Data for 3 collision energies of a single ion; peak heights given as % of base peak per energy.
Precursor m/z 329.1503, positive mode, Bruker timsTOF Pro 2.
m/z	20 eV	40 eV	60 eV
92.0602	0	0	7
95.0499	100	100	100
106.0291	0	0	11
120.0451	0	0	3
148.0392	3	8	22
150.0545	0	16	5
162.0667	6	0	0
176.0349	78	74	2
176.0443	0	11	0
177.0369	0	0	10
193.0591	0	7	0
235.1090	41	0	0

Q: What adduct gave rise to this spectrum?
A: [M+H]+
Q: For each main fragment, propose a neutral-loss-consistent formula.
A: 235.1090 C12H15N2O3+; 176.0349 C9H6NO3+; 150.0545 C8H8NO2+; 148.0392 C8H6NO2+; 106.0291 C6H4NO+; 95.0499 C6H7O+
Q: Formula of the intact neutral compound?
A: C18H20N2O4
Q: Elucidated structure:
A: Cc1ccc(CN(C(=O)c2ccc3c(c2)NC(=O)CO3)C(C)C)o1
Q: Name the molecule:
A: N-[(5-methylfuran-2-yl)methyl]-3-oxo-N-(propan-2-yl)-3,4-dihydro-2H-1,4-benzoxazine-6-carboxamide
